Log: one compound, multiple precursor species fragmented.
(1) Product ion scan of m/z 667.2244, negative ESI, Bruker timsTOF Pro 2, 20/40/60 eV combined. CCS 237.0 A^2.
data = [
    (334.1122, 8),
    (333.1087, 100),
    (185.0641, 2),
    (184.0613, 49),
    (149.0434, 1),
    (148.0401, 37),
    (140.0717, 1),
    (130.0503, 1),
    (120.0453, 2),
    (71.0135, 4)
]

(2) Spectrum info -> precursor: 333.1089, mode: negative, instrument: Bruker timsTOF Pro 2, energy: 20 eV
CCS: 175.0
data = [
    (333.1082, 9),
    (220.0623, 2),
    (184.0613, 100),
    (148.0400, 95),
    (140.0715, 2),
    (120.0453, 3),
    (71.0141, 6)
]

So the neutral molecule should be 334.1158 from 667.2244 as [2M-H]-, 334.1162 from 333.1089 as [M-H]-.
Q: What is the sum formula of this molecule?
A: C16H18N2O6
Q: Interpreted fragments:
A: from the [M-H]- precursor, 184.0613 C8H10NO4-; 148.0400 C8H6NO2-; 120.0453 C7H6NO-; 71.0141 C3H3O2-
Q: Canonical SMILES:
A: O=C(O)C1COCCN1C(=O)CCN1C(=O)COc2ccccc21
